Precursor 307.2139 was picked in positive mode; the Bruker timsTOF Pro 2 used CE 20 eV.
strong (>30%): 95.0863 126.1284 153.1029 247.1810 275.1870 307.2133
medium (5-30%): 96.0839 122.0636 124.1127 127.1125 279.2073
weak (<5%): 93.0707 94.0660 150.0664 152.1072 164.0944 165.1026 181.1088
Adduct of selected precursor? [M+H]+
So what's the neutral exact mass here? 306.2056
Neutral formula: C16H26N4O2
Annotated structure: COC1(C)CC(N(C)C(=O)C2CCc3[nH]nnc3C2)C1(C)C
